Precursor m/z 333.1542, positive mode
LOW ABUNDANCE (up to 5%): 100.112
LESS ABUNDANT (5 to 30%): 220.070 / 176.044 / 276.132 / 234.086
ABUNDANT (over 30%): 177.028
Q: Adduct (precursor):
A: [M+H]+
Q: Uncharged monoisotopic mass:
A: 332.1460
Q: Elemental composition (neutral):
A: C14H19F3N4O2
Q: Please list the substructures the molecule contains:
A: amide; lactam; piperazine; pyrazole; trifluoromethyl
Q: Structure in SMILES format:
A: CC(C)CN1CCN(C(=O)c2cc(C(F)(F)F)n(C)n2)CC1=O
Q: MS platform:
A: Bruker timsTOF Pro 2
Q: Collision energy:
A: 40 eV
Q: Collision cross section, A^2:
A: 176.2
